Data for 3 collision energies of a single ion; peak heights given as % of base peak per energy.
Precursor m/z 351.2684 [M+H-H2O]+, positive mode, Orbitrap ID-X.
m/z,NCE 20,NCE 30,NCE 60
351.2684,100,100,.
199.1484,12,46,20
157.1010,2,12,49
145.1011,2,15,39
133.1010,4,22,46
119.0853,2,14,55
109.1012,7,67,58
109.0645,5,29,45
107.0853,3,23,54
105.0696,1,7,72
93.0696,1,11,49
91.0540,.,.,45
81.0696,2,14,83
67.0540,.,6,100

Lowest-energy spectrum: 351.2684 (C25H35O+) on top. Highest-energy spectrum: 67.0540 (C5H7+) on top.
{"fragments": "199.1484 C15H19+, 157.1010 C12H13+, 145.1011 C11H13+, 133.1010 C10H13+, 119.0853 C9H11+, 109.1012 C8H13+, 109.0645 C7H9O+, 107.0853 C8H11+", "formula": "C25H36O2", "np_class": "Terpenoids; Sesterterpenoids", "smiles": "C(O)C1=CCC2C(C(C)C=CC=C(C)C)CCC2(C)CC2C(C)=CC(=O)C12", "name": "(6a)-21,21-O-dihydroophiobolin G"}
